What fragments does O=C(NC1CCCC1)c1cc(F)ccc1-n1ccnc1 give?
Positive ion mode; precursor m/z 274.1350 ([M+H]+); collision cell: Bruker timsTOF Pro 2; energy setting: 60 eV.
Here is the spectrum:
134.041[999]; 107.030[380];
162.036[308]; 189.047[137];
122.017[97]; 94.022[53];
108.025[43]; 109.046[41]
